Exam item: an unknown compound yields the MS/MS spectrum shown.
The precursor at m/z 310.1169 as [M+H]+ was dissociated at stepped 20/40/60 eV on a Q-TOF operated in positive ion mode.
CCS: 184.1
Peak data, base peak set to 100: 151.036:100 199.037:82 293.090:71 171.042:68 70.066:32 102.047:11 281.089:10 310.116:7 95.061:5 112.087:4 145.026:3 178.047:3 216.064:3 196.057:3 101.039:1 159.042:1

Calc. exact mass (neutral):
309.1089
Precursor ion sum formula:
C15H15F3N3O+
Assign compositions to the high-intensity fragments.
293.090 C15H12F3N2O+, 281.089 C14H12F3N2O+, 171.042 C9H6F3+, 151.036 C9H5F2+, 70.066 C4H8N+
Write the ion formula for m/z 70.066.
C4H8N+
Which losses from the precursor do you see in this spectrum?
H3N (ammonia) to 293.090
Write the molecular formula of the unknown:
C15H14F3N3O
How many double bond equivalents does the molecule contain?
9
Present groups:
primary amine, benzene ring, trifluoromethyl
Report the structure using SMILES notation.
C1CCC1(N)c1noc(C=Cc2cccc(C(F)(F)F)c2)n1
